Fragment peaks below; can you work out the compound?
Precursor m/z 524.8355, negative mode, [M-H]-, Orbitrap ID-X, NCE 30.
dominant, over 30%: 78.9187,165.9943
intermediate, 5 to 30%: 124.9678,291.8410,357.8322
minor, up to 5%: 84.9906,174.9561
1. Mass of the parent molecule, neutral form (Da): 525.8421
2. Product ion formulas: 291.8410 C7HBr2FNO-, 165.9943 C5H3F3NS-, 78.9187 Br-
3. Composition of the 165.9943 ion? C5H3F3NS-
4. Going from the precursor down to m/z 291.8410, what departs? C6H4F5NOS
5. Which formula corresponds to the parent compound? C13H6Br2F6N2O2S
6. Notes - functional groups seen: amide, benzene ring, thiazole, trifluoromethyl, aryl bromide
7. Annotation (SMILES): Cc1nc(C(F)(F)F)c(C(=O)Nc2c(Br)cc(OC(F)(F)F)cc2Br)s1
8. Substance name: Thifluzamide
